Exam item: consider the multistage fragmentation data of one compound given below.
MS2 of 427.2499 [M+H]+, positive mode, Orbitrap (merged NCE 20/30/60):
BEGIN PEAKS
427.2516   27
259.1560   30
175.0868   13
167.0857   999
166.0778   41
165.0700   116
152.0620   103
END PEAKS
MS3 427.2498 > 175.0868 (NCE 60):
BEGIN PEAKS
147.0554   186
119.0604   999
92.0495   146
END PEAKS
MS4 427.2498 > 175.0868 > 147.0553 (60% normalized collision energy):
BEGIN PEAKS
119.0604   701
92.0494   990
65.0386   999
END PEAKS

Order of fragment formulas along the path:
C27H31N4O+ -(C17H20N2)-> C10H11N2O+ -(C2H4)-> C8H7N2O+
Empirical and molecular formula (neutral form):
C27H30N4O
Chemical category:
Benzene and substituted derivatives / Diphenylmethanes
Identify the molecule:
oxatomide
Give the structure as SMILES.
O=c1[nH]c2ccccc2n1CCCN1CCN(C(c2ccccc2)c2ccccc2)CC1
